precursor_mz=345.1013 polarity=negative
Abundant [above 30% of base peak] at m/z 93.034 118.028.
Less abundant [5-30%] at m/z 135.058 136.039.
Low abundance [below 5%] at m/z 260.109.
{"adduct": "[M-H]-", "formula": "C18H19ClN2O3", "rdbe": "10", "name": "4-({[3-(4-chlorophenyl)propyl]carbamoyl}methoxy)benzamide", "smiles": "NC(=O)c1ccc(OCC(=O)NCCCc2ccc(Cl)cc2)cc1", "instrument": "Bruker timsTOF Pro 2", "collision_energy": "60 eV", "ccs": "184.6"}
